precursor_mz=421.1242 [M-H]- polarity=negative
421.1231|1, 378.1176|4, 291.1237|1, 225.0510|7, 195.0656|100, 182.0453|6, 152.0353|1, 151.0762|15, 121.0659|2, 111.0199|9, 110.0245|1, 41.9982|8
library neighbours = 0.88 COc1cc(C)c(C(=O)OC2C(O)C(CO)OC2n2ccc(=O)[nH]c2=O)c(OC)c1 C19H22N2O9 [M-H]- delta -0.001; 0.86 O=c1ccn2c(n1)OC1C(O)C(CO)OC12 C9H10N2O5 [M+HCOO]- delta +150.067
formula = C19H22N2O9
fragments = 195.0656 C10H11O4-, 151.0762 C9H11O2-, 111.0199 C4H3N2O2-
class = Nucleosides, nucleotides, and analogues / Pyrimidine nucleosides
smiles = O=C(OC1C(CO)OC(n2ccc(=O)[nH]c2=O)C1O)c1c(C)cc(OC)cc1OC
name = kipukasin D
instrument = Orbitrap ID-X
collision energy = 20% (normalized)
